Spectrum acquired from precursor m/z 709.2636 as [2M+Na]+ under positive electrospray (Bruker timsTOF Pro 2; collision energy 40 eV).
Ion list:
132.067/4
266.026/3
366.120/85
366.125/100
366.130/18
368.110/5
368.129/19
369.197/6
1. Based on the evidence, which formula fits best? C15H22FN3O3S
